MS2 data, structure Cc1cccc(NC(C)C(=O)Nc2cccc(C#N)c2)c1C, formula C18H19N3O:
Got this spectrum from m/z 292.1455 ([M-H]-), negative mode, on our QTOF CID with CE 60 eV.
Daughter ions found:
(90.0353 0.08) <C6H4N->
(117.0460 1.00) <C7H5N2->
(156.0333 0.20) <C9H4N2O->
(171.0567 0.06) <C10H7N2O->
